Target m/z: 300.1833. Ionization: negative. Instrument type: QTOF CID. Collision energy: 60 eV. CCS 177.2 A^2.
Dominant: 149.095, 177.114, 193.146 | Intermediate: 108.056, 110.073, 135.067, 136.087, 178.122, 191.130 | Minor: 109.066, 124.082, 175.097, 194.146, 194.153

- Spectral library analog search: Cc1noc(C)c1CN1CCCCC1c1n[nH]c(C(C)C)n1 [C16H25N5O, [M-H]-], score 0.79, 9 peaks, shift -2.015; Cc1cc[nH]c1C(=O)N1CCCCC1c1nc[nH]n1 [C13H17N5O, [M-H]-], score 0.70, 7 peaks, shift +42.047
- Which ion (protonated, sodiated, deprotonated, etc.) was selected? [M-H]-
- What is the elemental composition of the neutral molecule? C16H23N5O
- Output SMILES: Cc1[nH]ccc1C(=O)N1CCCCC1c1n[nH]c(C(C)C)n1
